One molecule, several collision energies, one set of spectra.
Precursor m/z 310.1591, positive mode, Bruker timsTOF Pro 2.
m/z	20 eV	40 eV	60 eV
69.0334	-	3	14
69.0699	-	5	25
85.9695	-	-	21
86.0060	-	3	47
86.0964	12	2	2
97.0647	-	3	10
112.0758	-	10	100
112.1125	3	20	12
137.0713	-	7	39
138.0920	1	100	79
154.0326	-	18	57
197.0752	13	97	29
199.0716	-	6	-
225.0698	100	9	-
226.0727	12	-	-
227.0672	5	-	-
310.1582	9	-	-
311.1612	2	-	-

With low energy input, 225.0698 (C10H13N2O2S+) is the prominent product ion; with high energy input, 112.0758 (C6H10NO+) is.
Q: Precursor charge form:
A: [M+H]+
Q: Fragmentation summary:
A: 225.0698 C10H13N2O2S+; 197.0752 C9H13N2OS+; 154.0326 C7H8NOS+; 138.0920 C8H12NO+; 137.0713 C7H9N2O+; 112.1125 C7H14N+; 112.0758 C6H10NO+; 86.0964 C5H12N+
Q: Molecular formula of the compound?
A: C15H23N3O2S
Q: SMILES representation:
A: CCCc1cc(O)nc(SC(C)C(=O)NC2CCCC2)n1
